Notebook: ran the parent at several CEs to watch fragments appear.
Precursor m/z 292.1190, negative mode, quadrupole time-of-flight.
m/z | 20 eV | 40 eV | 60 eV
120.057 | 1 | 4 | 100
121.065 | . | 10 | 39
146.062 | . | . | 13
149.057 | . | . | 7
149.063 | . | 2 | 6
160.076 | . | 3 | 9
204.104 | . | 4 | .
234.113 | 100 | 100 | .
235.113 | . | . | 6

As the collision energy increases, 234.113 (C13H16NO3-) gives way to 120.057 (C8H8O-) as the dominant ion.
ADDUCT: [M-H]-
FRAGMENTS: 234.113 C13H16NO3-, 146.062 C9H8NO-, 121.065 C8H9O-, 120.057 C8H8O-
FORMULA: C15H19NO5
SMILES: Cc1cc(C(=O)N2CCOCC2)cc(C)c1OCC(=O)O
NAME: 2-[2,6-dimethyl-4-(morpholine-4-carbonyl)phenoxy]acetic acid
